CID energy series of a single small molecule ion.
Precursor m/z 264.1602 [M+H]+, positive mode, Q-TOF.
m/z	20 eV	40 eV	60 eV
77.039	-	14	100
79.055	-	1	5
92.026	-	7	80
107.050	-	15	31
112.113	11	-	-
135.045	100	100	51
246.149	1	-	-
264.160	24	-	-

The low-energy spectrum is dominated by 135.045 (C8H7O2+), the high-energy spectrum by 77.039 (C6H5+).
Interpreted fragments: 135.045 C8H7O2+, 112.113 C7H14N+, 107.050 C7H7O+, 92.026 C6H4O+, 77.039 C6H5+
Write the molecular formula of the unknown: C15H21NO3
Enter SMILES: C1(CO)C(C)CCCN1C(=O)c1ccc(OC)cc1
